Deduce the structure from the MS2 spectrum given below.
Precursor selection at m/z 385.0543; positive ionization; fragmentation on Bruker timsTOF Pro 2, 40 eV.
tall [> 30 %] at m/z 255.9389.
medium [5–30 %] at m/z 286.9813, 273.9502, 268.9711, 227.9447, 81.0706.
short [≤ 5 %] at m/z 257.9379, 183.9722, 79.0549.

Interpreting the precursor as [M+H]+ gives M = 385.0543 - 1.0073, i.e. 384.0470 Da.
Formula: C17H18Cl2N2O2S, +1.1 ppm, RDBE 9 (one of 218 candidates at 10 ppm).
Subformula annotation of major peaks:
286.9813 C11H9Cl2N2OS+, loss of C6H10O
268.9711 C11H7Cl2N2S+, loss of C6H12O2
255.9389 C10H4Cl2NOS+, loss of C7H15NO
227.9447 C9H4Cl2NS+, loss of C8H15NO2
81.0706 C6H9+, loss of C11H10Cl2N2O2S
Best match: CN(CC1(O)CCCC1)C(=O)c1csc(-c2ccc(Cl)c(Cl)c2)n1 [C17H18Cl2N2O2S]
